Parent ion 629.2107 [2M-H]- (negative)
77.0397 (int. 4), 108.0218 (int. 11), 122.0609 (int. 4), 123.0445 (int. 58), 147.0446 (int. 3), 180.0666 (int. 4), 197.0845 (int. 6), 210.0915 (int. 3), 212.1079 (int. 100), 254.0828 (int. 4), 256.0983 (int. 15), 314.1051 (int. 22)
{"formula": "C17H17NO5", "fragments": "314.1051 C17H16NO5-, 256.0983 C15H14NO3-, 254.0828 C15H12NO3-, 212.1079 C14H14NO-, 180.0666 C9H10NO3-, 123.0445 C7H7O2-, 122.0609 C7H8NO-, 108.0218 C6H4O2-", "smiles": "COc1cccc(OCC(=O)NCc2cccc(C(=O)O)c2)c1", "instrument": "Bruker timsTOF Pro 2", "collision_energy": "60 eV", "ccs": "239.9"}
